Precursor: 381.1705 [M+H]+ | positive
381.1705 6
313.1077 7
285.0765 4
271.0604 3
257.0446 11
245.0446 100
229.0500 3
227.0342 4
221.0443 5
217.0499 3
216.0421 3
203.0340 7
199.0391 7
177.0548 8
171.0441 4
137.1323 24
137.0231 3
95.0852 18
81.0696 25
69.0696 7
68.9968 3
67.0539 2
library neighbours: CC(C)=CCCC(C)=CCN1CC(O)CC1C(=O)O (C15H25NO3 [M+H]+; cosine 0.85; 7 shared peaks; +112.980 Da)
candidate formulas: C16H29F5S2 (+0.4 ppm), C23H24O5 (+2.2 ppm), C18H25ClF4N2 (-2.7 ppm), C9H18F6N10 (+3.2 ppm); 46 CHNOPSFCl formulas within 5 ppm
formula: C23H24O5
precursor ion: C23H25O5+
fragments: 245.0446 C13H9O5+, 137.1323 C10H17+, 81.0696 C6H9+
np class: Shikimates and Phenylpropanoids > Xanthones
groups: phenol; benzene ring; prenyl
smiles: CC(C)=CCCC(C)=CCOc1ccc2oc3cc(O)cc(O)c3c(=O)c2c1
name: 7-[(2E)-3,7-dimethylocta-2,6-dienoxy]-1,3-dihydroxyxanthen-9-one
reported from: Cratoxylum cochinchinense
instrument: Orbitrap ID-X
collision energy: stepped or merged NCE 20/30/60
